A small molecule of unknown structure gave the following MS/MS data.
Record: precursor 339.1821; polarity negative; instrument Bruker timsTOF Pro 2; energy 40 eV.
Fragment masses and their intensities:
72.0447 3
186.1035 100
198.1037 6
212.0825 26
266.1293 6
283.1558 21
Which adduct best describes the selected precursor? [M-H]-. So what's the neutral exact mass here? 340.1899. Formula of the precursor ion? C19H23N4O2-. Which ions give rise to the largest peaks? 283.1558 C16H19N4O-; 212.0825 C12H10N3O-; 186.1035 C11H12N3-. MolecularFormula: C19H24N4O2. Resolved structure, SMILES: CCC(=O)N1CCC(C(=O)Nc2cc(-c3cc(C)cc(C)c3)n[nH]2)C1.
